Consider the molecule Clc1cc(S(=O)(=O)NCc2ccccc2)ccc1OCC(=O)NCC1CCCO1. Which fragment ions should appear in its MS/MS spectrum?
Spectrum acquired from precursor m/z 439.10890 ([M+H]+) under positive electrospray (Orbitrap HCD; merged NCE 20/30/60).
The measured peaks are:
M/Z Intensity
43.01776 3
55.05408 2
57.06971 5
65.03835 2
67.05396 11
85.06442 17
91.05376 100
347.04631 8
360.13580 5
439.10921 15
